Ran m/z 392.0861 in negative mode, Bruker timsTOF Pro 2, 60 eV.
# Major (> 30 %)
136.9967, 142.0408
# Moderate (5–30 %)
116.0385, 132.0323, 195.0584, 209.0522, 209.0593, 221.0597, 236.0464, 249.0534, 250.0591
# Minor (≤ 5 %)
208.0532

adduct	[M-H]-
precursor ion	C18H13F3N3O4-
fragments	142.0408 C8H4N3-; 136.9967 C3F3N2O-; 116.0385 C7H4N2-
formula	C18H14F3N3O4
rdbe	12
smiles	COc1ccc(NC(=O)c2ccc(-c3noc(C(F)(F)F)n3)cc2)c(OC)c1
